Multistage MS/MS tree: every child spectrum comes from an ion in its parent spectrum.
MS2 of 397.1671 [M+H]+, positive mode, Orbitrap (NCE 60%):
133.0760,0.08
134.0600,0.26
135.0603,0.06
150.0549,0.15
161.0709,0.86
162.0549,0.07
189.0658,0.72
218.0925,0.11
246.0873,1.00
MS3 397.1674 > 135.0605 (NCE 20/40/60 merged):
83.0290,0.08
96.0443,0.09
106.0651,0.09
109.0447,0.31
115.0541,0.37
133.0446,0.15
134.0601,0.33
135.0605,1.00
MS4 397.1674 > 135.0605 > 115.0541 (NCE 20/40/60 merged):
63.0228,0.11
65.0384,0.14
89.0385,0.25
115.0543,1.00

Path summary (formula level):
C21H22FN4O3+ -(C12H14N4O3)-> C9H8F+ -(FH)-> C9H7+
Q: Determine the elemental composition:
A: C21H21FN4O3
Q: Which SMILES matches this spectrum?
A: CCc1c(C(=O)N2CCC2c2cccc(F)c2)cnc2c1c(=O)n(C)c(=O)n2C
